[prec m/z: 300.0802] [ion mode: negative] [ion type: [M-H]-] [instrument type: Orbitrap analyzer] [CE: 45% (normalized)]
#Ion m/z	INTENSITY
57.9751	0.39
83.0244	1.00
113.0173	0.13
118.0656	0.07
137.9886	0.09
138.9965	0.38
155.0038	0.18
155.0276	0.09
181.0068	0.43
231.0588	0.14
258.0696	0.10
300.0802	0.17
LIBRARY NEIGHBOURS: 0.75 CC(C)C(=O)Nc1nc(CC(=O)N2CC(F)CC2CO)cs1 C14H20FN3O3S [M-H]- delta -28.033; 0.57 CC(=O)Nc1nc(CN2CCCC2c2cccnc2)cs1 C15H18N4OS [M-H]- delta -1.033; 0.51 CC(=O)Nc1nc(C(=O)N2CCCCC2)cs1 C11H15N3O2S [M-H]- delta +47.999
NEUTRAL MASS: 301.0885
FORMULA: C15H15N3O2S
PRECURSOR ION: C15H14N3O2S-
FRAGMENTS: 258.0696 C13H12N3OS-; 231.0588 C12H11N2OS-; 181.0068 C7H5N2O2S-; 155.0276 C6H7N2OS-; 138.9965 C5H3N2OS-; 137.9886 C5H2N2OS-; 118.0656 C8H8N-; 113.0173 C4H5N2S-
SMILES: CC(=O)Nc1nc(CC(=O)N2CCc3ccccc32)cs1
